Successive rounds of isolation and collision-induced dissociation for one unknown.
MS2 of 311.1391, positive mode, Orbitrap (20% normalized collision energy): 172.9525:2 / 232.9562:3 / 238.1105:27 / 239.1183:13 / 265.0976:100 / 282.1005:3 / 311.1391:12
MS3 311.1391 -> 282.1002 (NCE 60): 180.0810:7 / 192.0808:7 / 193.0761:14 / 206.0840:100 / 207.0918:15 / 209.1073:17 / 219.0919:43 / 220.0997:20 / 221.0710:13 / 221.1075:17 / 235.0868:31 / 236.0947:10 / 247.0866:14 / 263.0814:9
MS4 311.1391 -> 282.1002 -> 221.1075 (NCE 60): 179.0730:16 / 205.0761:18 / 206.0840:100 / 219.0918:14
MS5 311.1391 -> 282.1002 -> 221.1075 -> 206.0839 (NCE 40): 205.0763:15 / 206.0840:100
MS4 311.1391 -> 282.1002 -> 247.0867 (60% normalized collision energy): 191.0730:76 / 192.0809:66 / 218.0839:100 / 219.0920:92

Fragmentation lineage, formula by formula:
C18H19N2O3+ -(C2H5)-> C16H14N2O3+ -(CHO3)-> C15H13N2+ -(CH3)-> C14H10N2+
C18H19N2O3+ -(C2H5)-> C16H14N2O3+ -(H3O2)-> C16H11N2O+
Adduct: [M+H]+
Formula: C18H18N2O3
Smiles: CCOC(=O)c1c(C)[nH]c(C=C2C(=O)Nc3ccccc32)c1C
Name: VEGF Receptor 2 Kinase Inhibitor I
